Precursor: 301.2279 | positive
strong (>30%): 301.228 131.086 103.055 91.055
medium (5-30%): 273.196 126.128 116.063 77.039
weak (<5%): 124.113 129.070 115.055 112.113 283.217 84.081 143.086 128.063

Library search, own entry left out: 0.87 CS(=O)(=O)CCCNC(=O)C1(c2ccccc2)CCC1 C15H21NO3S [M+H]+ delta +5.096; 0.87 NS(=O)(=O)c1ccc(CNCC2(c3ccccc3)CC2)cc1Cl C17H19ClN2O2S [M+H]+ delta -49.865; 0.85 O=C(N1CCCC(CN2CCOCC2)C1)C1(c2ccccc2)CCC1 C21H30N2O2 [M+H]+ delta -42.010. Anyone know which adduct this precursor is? [M+H]+. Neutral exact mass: 300.2202. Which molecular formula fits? C19H28N2O. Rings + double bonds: 7. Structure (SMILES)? CCCN1CCC(CNC(=O)C2(c3ccccc3)CCC2)C1. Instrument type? Bruker timsTOF Pro 2. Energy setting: stepped 20/40/60 eV. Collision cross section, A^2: 173.5.
